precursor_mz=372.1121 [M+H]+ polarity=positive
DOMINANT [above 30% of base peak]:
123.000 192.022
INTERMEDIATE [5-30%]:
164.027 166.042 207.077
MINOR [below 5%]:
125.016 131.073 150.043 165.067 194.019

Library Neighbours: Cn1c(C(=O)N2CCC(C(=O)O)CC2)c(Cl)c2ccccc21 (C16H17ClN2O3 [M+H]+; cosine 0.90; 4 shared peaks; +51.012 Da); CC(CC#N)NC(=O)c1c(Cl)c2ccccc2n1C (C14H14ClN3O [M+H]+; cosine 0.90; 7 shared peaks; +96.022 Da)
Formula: C19H18ClN3O3
Fragments: 207.077 C10H11N2O3+; 192.022 C10H7ClNO+; 166.042 C9H9ClN+; 164.027 C9H7ClN+; 131.073 C9H9N+
Smiles: COc1ccc(NC(C)=O)cc1NC(=O)c1c(Cl)c2ccccc2n1C
Instrument: Bruker timsTOF Pro 2
Collision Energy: stepped 20/40/60 eV
Ccs: 187.1
